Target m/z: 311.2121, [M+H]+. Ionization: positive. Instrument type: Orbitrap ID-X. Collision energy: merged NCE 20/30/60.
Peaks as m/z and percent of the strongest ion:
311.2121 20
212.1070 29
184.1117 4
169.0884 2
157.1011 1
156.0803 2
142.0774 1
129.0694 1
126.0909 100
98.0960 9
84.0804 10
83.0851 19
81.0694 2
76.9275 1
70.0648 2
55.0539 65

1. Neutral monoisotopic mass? 310.2045
2. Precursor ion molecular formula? C20H27N2O+
3. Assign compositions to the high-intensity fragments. 212.1070 C14H14NO+; 126.0909 C7H12NO+; 84.0804 C5H10N+; 83.0851 C6H11+; 55.0539 C4H7+
4. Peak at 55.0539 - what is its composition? C4H7+
5. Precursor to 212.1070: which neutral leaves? C6H13N
6. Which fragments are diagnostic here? 84.0804 = tetrahydropyridinium (piperidine type)
7. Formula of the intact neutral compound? C20H26N2O
8. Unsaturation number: 9
9. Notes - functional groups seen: amide; benzene ring; piperidine
10. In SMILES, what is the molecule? CCn1cc(-c2ccc(C)cc2)cc1C(=O)N1CCCC(C)C1
11. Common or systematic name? 1-[1-ETHYL-4-(4-METHYLPHENYL)-1H-PYRROLE-2-CARBONYL]-3-METHYLPIPERIDINE
